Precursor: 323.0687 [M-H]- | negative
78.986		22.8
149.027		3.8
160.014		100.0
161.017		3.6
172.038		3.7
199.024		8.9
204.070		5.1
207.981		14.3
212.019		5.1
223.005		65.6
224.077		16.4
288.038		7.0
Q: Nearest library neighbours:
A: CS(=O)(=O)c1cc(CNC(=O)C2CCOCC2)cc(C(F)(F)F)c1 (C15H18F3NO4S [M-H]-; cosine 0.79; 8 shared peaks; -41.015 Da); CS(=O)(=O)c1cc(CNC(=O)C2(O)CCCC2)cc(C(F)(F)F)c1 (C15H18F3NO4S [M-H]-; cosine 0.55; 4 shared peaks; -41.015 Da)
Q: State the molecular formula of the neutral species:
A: C12H15F3N2O3S
Q: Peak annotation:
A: 223.005 C8H6F3O2S-; 207.981 C7H3F3O2S-; 78.986 CH3O2S-
Q: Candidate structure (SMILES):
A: FC(F)(F)c1cc(CNC(=O)N(C)C)cc(S(C)(=O)=O)c1
Q: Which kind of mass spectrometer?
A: Bruker timsTOF Pro 2
Q: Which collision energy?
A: 40 eV
Q: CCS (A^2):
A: 167.2
